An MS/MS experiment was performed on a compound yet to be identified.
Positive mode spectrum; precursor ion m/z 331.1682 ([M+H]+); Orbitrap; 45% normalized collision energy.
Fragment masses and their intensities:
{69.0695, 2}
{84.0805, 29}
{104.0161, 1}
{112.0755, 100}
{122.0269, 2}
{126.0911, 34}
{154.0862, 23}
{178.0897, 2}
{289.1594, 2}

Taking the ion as [M+H]+, the neutral mass is 331.1682 - 1.0073 = 330.1609 Da.
Taking C15H26N2O4S from the 24 candidates at 5 ppm (-1.2 ppm error, RDBE 4).
Fragments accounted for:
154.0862 C8H12NO2+, loss of C7H15NO2S
126.0911 C7H12NO+, loss of C8H15NO3S
112.0755 C6H10NO+, loss of C9H17NO3S
84.0805 C5H10N+, loss of C10H17NO4S; tetrahydropyridinium (piperidine type)
Here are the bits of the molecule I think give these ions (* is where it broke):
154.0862 *C(=O)C1CCCN(C(C)=O)C1
126.0911 *C1CCCN(C(C)=O)C1
84.0805 *C1CCCN(*)C1
Confirmed: CC(=O)N1CCCC(C(=O)N2CCC(C)(C)S(=O)(=O)CC2)C1 (C15H26N2O4S).
